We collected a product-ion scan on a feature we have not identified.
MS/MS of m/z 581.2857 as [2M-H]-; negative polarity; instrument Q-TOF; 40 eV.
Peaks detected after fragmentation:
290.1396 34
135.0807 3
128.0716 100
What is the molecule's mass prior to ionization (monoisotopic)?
291.1471
Which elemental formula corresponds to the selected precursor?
C32H41N2O8-
Can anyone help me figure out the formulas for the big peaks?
290.1396 C16H20NO4-; 135.0807 C9H11O-; 128.0716 C6H10NO2-
The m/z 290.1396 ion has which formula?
C16H20NO4-
Anyone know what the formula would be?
C16H21NO4
Unsaturation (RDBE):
7
Annotated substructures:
carboxylic acid, amide, methoxy, benzene ring, pyrrolidine
Assigned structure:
C(OC)c1cccc(CC(=O)N2CCCC2CC(=O)O)c1
